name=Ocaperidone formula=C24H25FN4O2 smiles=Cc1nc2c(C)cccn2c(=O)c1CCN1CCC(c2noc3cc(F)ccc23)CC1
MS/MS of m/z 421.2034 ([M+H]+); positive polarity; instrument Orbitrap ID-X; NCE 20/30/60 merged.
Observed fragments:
intense (above 30% of base peak): 133.076 [C8H9N2+], 201.103 [C12H13N2O+]. moderate (5-30%): 110.060, 421.205 [C24H26FN4O2+]. faint (below 5%): 173.108 [C11H13N2+].
